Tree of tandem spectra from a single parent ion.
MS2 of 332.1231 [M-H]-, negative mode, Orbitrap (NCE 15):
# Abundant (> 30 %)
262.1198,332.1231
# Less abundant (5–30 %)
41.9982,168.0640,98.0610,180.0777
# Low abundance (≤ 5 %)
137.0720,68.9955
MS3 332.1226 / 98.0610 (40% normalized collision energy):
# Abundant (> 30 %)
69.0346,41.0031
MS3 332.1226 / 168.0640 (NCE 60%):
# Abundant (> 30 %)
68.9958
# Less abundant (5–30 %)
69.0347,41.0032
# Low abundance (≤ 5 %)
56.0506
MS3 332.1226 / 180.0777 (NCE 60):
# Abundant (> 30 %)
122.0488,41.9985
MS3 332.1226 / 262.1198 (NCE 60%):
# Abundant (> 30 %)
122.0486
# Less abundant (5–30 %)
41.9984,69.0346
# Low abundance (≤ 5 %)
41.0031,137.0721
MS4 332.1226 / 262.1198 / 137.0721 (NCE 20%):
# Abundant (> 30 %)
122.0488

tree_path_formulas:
C14H17F3N3O3-, minus C9H9F3N2O2 gives C5H8NO-
C14H17F3N3O3-, minus C8H8N2O2 gives C6H9F3NO-
C14H17F3N3O3-, minus C6H7F3O gives C8H10N3O2-
C14H17F3N3O3-, minus CHF3 gives C13H16N3O3-, minus C6H7NO2 gives C7H9N2O-
{"formula": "C14H18F3N3O3", "smiles": "C1CN(C(=O)Nc2cc(C)cnc2OC)CCC1(O)C(F)(F)F"}
